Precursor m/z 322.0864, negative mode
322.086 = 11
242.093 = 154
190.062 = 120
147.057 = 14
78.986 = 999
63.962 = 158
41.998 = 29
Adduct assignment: [M-H]-. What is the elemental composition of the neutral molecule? C14H17N3O4S. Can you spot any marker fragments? 41.998 = cyanate. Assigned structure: Cc1ccc(-c2cc(C(=O)N3CCC(S(C)(=O)=O)C3)n[nH]2)o1. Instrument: Orbitrap ID-X. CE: 30% (normalized).
